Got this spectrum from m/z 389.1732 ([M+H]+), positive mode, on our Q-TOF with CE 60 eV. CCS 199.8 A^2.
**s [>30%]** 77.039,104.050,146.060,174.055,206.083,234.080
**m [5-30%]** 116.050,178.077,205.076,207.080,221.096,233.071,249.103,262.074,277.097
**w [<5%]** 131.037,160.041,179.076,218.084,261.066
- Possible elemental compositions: C21H20N6O2 (+3.0 ppm), C17H26ClFN4O3 (-4.7 ppm), C12H28N4O8S (+8.1 ppm), C19H26F2O6 (-9.8 ppm); 111 CHNOPSFCl formulas within 10 ppm
- Molecular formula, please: C21H20N6O2
- Is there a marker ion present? 77.039 = phenyl
- Functional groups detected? amide, methoxy, benzene ring, pyrazole
- Molecule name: 3-(4-methoxyphenyl)-N-methyl-1-phenyl-N-[(4H-1,2,4-triazol-3-yl)methyl]-1H-pyrazole-4-carboxamide
- Structure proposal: c1c(C(=O)N(C)Cc2nnc[nH]2)c(-c2ccc(OC)cc2)nn1-c1ccccc1
